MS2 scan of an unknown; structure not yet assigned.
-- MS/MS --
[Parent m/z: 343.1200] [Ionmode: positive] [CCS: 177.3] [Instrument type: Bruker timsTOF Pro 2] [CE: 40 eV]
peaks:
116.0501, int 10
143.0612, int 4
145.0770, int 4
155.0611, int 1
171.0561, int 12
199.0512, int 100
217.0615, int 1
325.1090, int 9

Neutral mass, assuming [M+H]+: 343.1200 - 1.0073 = 342.1127 Da.
Considering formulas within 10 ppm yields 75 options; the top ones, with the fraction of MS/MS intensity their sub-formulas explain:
C17H15FN4O3 -0.3 ppm, 94%
C18H19N2O3P -1.8 ppm, 94%
C20H14N4O2 +3.1 ppm, 99%
C10H12F2N10O2 +4.2 ppm, 99%
Tied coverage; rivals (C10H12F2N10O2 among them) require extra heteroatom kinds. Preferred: C20H14N4O2, +3.1 ppm, RDBE 16.
Breaking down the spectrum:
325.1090 C20H13N4O+, loss of water (H2O)
199.0512 C11H7N2O2+, loss of C9H8N2
171.0561 C10H7N2O+, loss of C10H8N2O
145.0770 C9H9N2+, loss of C11H6N2O2
143.0612 C9H7N2+, loss of C11H8N2O2
Bond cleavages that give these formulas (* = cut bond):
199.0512 *C(=O)c1ccc(-c2ccccn2)[nH]c1=O
145.0770 *Nc1cccc2cccnc12
143.0612 *Nc1cccc2cccnc12
Here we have 6-oxo-N-(quinolin-8-yl)-1,6-dihydro-[2,2'-bipyridine]-5-carboxamide, C20H14N4O2, whose SMILES is O=C(Nc1cccc2cccnc12)c1ccc(-c2ccccn2)[nH]c1=O.
